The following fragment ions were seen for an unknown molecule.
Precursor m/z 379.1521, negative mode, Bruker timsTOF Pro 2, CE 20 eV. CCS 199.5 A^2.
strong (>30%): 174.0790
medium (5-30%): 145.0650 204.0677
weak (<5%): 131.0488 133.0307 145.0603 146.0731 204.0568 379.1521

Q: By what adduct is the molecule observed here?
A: [M-H]-
Q: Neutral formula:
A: C19H20N6O3
Q: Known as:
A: 2-[(dimethylcarbamoyl)methoxy]-N-[3-(5-methyl-1H-1,2,3,4-tetrazol-1-yl)phenyl]benzamide
Q: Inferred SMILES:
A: Cc1nnnn1-c1cccc(NC(=O)c2ccccc2OCC(=O)N(C)C)c1
